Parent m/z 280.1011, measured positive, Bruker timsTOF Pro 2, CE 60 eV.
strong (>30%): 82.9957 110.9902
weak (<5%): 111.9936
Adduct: [M+H]+. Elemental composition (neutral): C14H17NO3S. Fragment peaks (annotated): 110.9902 C5H3OS+, 82.9957 C4H3S+. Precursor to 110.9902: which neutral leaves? C9H15NO2. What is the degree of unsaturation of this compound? 7. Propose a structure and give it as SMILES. O=C(c1ccsc1)N1CC2CCCCC2(C(=O)O)C1.
